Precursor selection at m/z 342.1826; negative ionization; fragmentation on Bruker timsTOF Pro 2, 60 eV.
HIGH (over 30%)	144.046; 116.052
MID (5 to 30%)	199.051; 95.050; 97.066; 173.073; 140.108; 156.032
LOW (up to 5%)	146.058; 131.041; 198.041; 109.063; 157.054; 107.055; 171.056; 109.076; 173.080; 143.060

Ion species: [M-H]-. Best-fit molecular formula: C19H25N3O3. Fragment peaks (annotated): 199.051 C11H7N2O2-; 144.046 C9H6NO-; 116.052 C8H6N-. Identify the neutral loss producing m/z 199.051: C8H17NO. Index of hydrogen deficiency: 9. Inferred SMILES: CN(CC1CCCCC1O)C(=O)NCc1cc(=O)[nH]c2ccccc12. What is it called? 3-[(2-hydroxycyclohexyl)methyl]-3-methyl-1-[(2-oxo-1,2-dihydroquinolin-4-yl)methyl]urea.
